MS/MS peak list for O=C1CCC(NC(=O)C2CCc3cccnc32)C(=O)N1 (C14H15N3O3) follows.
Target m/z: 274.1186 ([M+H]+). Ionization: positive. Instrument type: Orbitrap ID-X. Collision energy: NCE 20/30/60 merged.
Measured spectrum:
91.054:121[C7H7+] 117.057:68[C8H7N+] 118.065:999[C8H8N+] 136.076:35[C8H10NO+] 146.060:182[C9H8NO+] 163.087:200[C9H11N2O+] 246.124:39[C13H16N3O2+] 256.108:33[C14H14N3O2+] 274.119:413[C14H16N3O3+]
